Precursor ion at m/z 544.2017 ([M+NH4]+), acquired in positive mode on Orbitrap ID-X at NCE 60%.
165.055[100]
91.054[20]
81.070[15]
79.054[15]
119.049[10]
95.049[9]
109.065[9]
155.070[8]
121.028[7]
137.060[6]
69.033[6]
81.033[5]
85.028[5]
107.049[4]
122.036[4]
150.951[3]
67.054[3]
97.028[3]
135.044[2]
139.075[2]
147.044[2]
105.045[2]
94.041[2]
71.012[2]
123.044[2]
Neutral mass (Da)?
526.1686
Formulas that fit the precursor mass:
C13H29ClF6N8O3S (+0.5 ppm), C24H30O13 (-1.5 ppm), C17H34F3N4O5PS2 (+3.5 ppm), C24H32FN2O6PS (-4.6 ppm), C28H31Cl2F3O2 (+4.9 ppm); 257 CHNOPSFCl formulas within 5 ppm
MolecularFormula:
C24H30O13
Groups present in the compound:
ester; alcohol; methoxy; glycoside; benzene ring; epoxide
Record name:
6-O-Veratroylcatalpol
Report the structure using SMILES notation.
COc1ccc(C(=O)OC2C3C=COC(OC4OC(CO)C(O)C(O)C4O)C3C3(CO)OC23)cc1OC
